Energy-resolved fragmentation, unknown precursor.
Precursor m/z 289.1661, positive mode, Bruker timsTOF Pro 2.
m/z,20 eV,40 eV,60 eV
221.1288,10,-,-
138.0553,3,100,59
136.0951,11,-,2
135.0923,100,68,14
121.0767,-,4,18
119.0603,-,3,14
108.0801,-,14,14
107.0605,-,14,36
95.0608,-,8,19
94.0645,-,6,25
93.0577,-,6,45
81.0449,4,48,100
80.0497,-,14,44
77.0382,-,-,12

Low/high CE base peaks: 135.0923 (C8H11N2+) / 81.0449 (C4H5N2+).
1. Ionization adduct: [M+H]+
2. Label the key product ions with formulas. 221.1288 C12H17N2O2+, 138.0553 C7H8NO2+, 135.0923 C8H11N2+, 121.0767 C7H9N2+, 119.0603 C7H7N2+, 108.0801 C7H10N+, 107.0605 C6H7N2+, 95.0608 C5H7N2+
3. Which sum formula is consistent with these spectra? C15H20N4O2
4. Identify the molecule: 1-[5-(propan-2-yl)-1,2-oxazole-3-carbonyl]-2-(1H-pyrazol-4-yl)piperidine
5. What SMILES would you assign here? CC(C)c1cc(C(=O)N2CCCCC2c2cn[nH]c2)no1
